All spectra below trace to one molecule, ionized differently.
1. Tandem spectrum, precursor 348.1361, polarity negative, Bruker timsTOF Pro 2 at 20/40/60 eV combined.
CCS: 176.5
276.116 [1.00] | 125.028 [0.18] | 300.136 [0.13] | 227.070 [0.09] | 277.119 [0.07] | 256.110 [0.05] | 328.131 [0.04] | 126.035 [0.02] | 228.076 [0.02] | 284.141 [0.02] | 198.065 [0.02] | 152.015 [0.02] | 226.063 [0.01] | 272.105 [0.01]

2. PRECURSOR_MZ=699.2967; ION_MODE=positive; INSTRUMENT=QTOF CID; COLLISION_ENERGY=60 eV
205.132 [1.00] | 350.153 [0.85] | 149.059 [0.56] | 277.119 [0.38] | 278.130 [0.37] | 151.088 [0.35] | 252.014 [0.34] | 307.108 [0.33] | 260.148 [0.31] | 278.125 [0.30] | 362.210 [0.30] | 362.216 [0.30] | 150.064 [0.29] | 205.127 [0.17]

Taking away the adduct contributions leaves 349.1434 from 348.1361 as [M-H]-, 349.1447 from 699.2967 as [2M+H]+.
Q: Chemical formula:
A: C17H20FN3O4
Q: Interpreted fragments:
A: from the [2M+H]+ precursor, 278.130 C14H17FN3O2+, 150.064 C7H8N3O+, 149.059 C9H9O2+
Q: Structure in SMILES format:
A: CCn1nc(C)c(C(=O)Nc2ccc(OC(C)C(=O)O)c(F)c2)c1C
